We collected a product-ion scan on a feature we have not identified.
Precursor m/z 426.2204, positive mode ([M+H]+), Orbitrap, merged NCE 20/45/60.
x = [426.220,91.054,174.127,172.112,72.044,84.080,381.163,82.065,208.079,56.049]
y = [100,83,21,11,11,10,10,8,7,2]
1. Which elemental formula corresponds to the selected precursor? C24H32N3O2S+
2. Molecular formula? C24H31N3O2S
3. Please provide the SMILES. CN(C)C(=O)c1cc2c(s1)CCC(C(=O)NC1CCN(Cc3ccccc3)CC1)C2
4. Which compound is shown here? N5-(1-BENZYLPIPERIDIN-4-YL)-N2,N2-DIMETHYL-4,5,6,7-TETRAHYDRO-1-BENZOTHIOPHENE-2,5-DICARBOXAMIDE
